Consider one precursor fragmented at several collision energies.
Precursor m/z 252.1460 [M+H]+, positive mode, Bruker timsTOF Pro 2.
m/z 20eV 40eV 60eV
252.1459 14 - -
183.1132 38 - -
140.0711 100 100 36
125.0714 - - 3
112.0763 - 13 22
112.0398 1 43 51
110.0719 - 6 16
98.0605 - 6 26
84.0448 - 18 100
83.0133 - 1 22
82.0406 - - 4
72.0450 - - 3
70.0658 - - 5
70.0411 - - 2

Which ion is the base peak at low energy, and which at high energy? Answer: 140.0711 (C7H10NO2+) and 84.0448 (C4H6NO+), respectively.
- Which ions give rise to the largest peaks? 183.1132 C9H15N2O2+, 140.0711 C7H10NO2+, 112.0763 C6H10NO+, 112.0398 C5H6NO2+, 110.0719 C5H8N3+, 98.0605 C5H8NO+, 84.0448 C4H6NO+, 83.0133 C4H3O2+
- So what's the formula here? C11H17N5O2
- Best-matching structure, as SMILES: CN1CC(C(=O)NCCCn2cncn2)CC1=O
